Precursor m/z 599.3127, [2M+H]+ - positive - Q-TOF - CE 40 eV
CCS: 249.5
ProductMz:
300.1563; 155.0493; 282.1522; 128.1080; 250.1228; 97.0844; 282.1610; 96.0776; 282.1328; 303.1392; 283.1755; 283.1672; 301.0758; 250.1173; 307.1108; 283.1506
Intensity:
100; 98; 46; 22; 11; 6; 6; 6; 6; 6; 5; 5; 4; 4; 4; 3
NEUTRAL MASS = 299.1521
FORMULA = C18H21NO3
SMILES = COCC1(O)CCN(C(=O)c2ccc3ccccc3c2)CC1
NAME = 4-(methoxymethyl)-1-(naphthalene-2-carbonyl)piperidin-4-ol
